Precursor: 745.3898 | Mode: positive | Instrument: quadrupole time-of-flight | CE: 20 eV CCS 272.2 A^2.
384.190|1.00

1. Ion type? [2M+Na]+
2. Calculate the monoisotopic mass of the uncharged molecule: 361.2002
3. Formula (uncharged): C19H27N3O4
4. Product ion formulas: 384.190 C19H27N3NaO4+
